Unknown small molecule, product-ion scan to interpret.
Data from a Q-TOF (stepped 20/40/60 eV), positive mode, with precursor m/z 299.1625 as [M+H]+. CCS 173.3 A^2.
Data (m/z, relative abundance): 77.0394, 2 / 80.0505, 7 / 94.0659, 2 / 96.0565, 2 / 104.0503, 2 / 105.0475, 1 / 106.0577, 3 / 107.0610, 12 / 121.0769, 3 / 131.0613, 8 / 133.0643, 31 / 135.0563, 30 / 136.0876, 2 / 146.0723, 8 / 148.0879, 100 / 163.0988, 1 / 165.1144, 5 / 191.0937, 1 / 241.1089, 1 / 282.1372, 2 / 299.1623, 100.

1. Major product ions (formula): 148.0879 C8H10N3+; 135.0563 C7H7N2O+; 107.0610 C6H7N2+
2. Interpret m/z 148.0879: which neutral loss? C7H9N3O
3. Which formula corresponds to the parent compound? C15H18N6O
4. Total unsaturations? 10
5. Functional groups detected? amide, aniline nitrogen, pyrrolidine, pyrimidine
6. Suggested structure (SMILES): Cc1ncc(C(=O)N2CCCC2c2ccc(N)nn2)c(C)n1
